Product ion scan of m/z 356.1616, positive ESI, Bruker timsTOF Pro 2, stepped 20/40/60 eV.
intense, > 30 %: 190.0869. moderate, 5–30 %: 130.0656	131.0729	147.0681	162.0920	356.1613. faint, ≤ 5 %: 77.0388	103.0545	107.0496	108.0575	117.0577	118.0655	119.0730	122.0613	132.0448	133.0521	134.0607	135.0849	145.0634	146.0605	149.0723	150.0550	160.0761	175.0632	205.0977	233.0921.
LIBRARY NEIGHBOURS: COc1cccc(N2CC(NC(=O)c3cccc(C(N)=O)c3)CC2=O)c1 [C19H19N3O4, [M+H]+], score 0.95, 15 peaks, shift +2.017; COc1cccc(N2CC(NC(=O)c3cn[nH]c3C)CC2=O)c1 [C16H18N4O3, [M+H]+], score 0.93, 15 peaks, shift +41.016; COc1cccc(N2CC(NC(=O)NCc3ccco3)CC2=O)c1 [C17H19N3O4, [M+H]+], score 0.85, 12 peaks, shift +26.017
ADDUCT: [M+H]+
CANDIDATE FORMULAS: C10H23FN7O4P (+2.8 ppm), C19H21N3O4 (+3.1 ppm), C16H25ClF3NO2 (+4.9 ppm), C15H23FN5O2P (-8.5 ppm); 58 CHNOPSFCl formulas within 10 ppm
FORMULA: C19H21N3O4
FRAGMENTS: 190.0869 C11H12NO2+, 162.0920 C10H12NO+, 147.0681 C9H9NO+, 131.0729 C9H9N+, 130.0656 C9H8N+
SMILES: COc1cccc(N2CC(NC(=O)c3noc4c3CCCC4)CC2=O)c1
